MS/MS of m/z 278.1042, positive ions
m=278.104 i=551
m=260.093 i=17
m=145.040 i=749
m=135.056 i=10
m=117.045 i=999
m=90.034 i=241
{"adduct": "[M+H]+", "neutral_mass": "277.0964", "candidate_formulas": "C8H17F2NO7 (-1.4 ppm), C15H11N5O (+2.0 ppm), C13H16N3O2P (-3.9 ppm), C10H17FN3O3P (-8.1 ppm); 23 CHNOPSFCl formulas within 10 ppm", "formula": "C15H11N5O", "fragments": "145.040 C8H5N2O+; 117.045 C7H5N2+", "smiles": "O=C(Nc1nc2ccccc2[nH]1)c1cc2cccn2cn1", "instrument": "Bruker timsTOF Pro 2", "collision_energy": "20/40/60 eV combined", "ccs": "163.5"}
